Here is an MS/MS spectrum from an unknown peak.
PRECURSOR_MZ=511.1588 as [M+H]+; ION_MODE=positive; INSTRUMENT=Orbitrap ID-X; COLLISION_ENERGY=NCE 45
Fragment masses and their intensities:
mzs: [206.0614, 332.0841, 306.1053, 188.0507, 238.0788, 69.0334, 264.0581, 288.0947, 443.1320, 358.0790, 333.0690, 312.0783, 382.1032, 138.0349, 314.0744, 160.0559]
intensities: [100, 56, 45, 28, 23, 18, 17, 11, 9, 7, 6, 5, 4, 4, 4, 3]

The [M+H]+ assignment implies a neutral mass of 511.1588 - 1.0073 = 510.1515 Da.
formula_candidates=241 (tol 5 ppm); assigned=C26H21F3N4O4; error=+0.1 ppm; rdbe=17
Assigned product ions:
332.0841 C16H12F2N3O3+, loss of C10H10FNO
306.1053 C15H14F2N3O2+, loss of C11H8FNO2
238.0788 C11H10F2N3O+, loss of C15H12FNO3
206.0614 C11H9FNO2+, loss of C15H13F2N3O2
188.0507 C11H7FNO+, loss of C15H15F2N3O3
Name: Altiratinib; Formula: C26H21F3N4O4; SMILES: O=C(Nc1cc(Oc2cc(F)c(NC(=O)C3(C(=O)Nc4ccc(F)cc4)CC3)cc2F)ccn1)C1CC1
